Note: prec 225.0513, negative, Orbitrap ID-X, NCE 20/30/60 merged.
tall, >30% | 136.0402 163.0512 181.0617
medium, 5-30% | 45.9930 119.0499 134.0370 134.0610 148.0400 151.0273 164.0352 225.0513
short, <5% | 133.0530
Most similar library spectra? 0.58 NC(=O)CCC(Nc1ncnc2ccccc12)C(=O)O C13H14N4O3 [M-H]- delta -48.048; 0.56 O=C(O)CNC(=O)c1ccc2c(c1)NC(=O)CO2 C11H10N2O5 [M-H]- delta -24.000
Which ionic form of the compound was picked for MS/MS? [M-H]-
What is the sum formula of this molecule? C9H10N2O5
Assign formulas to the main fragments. 181.0617 C8H9N2O3-; 163.0512 C8H7N2O2-; 136.0402 C7H6NO2-
Putative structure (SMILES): NC(Cc1ccc(O)c([N+](=O)[O-])c1)C(=O)O
Any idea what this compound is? 3-Nitro-L-tyrosine
